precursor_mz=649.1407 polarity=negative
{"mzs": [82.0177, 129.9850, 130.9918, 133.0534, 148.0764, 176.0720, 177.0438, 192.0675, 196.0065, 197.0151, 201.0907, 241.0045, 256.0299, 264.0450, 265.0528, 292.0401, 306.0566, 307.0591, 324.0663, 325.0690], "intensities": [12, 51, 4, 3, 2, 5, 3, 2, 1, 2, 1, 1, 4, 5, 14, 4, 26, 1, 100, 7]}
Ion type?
[2M-H]-
Based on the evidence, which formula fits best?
C13H15N3O5S
Which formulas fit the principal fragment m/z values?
324.0663 C13H14N3O5S-, 264.0450 C11H10N3O3S-, 176.0720 C10H10NO2-
Equivalents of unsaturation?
8
Compound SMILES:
COc1ccc(CCC(=O)O)cc1NS(=O)(=O)c1c[nH]cn1
Which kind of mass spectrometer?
Bruker timsTOF Pro 2
Which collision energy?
60 eV
CCS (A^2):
225.0
